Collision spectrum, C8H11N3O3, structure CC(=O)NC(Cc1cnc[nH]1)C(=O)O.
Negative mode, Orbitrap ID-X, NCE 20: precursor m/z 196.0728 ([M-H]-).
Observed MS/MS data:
High | 110.0719, 154.0617, 196.0720
Mid | 59.0134, 134.0720, 152.0825
Low | 132.0563, 178.0617
